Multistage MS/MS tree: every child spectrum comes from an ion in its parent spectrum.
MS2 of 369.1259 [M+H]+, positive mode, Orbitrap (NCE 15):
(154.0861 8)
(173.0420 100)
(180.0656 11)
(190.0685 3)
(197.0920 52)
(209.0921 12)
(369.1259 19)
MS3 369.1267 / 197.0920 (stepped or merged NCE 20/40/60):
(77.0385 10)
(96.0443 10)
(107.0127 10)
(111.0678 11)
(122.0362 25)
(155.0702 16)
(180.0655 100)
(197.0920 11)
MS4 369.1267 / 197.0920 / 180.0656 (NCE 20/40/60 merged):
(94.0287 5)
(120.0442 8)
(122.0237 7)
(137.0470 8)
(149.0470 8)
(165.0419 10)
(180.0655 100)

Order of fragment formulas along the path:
C20H21N2O3S+, minus C11H8S gives C9H13N2O3+, minus H3N gives C9H10NO3+
1. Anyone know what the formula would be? C20H20N2O3S
2. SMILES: N(Cc1ccccc1-c1ccsc1)C(=O)Nc1cc(OC)cc(OC)c1
